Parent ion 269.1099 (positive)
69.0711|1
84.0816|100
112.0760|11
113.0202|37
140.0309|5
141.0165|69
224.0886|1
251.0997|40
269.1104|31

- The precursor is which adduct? [M+H]+
- Proposed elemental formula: C13H14F2N2O2
- Neutral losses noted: H2O (water) to 251.0997
- Ring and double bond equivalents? 7
- Report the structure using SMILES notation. O=C(NC1CCCCNC1=O)c1cc(F)ccc1F
- Instrument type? Bruker timsTOF Pro 2
- Collision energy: 20/40/60 eV combined
- CCS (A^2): 156.1
